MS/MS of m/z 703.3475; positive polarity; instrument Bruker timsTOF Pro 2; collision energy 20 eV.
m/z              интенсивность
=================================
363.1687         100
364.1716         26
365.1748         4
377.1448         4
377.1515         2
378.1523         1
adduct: [2M+Na]+
formula: C20H24N2O3
fragments: 363.1687 C20H24N2NaO3+
